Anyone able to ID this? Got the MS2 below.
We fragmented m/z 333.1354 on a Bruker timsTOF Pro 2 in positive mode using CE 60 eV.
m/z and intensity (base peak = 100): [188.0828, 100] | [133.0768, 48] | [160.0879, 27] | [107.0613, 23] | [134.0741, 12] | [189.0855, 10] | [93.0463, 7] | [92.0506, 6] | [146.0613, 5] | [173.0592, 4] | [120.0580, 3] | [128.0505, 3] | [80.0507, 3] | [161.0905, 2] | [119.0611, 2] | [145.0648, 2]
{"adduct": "[M+H]+", "neutral_mass": "332.1273", "precursor_ion": "C19H17N4O2+", "fragments": "188.0828 C10H10N3O+; 160.0879 C9H10N3+; 146.0613 C9H8NO+", "formula": "C19H16N4O2", "rdbe": "14", "groups": "ester; benzene ring; pyridine; pyrazole; pyrimidine", "smiles": "Cc1nn2c(C)cc(C)nc2c1C(=O)Oc1ccc2ccncc2c1"}
